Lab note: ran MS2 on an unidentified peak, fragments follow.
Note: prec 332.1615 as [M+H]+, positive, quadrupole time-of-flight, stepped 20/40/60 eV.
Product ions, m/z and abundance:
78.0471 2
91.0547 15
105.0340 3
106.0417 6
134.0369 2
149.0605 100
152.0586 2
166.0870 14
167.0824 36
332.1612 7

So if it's [M+H]+, the molecule itself is 332.1615 - 1.0073 = 331.1542 Da.
The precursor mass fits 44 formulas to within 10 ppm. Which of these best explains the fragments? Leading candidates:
C14H22FN3O5 -0.4 ppm, 100%
C10H21N9O2S +1.0 ppm, 100%
C17H21N3O4 +3.1 ppm, 100%
Tie-break: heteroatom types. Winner C17H21N3O4 (+3.1 ppm, RDBE 9); runner-up C14H22FN3O5 needs more element kinds.
Annotated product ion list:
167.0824 C8H11N2O2+, loss of C9H11NO2
166.0870 C9H12NO2+, loss of C8H10N2O2
149.0605 C9H9O2+, loss of C8H13N3O2
105.0340 C7H5O+, loss of C10H17N3O3; benzoyl
91.0547 C7H7+, loss of C10H15N3O4
These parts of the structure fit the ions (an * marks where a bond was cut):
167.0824 *C(C)(C)c1ncc(OC)c(=O)[nH]1
166.0870 *NC(=O)c1ccc(C)cc1OC
149.0605 *C(=O)c1ccc(C)cc1OC
91.0547 *c1ccc(C)cc1*
With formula C17H21N3O4, the structure that explains the spectrum is COc1cc(C)ccc1C(=O)NC(C)(C)c1ncc(OC)c(=O)[nH]1.
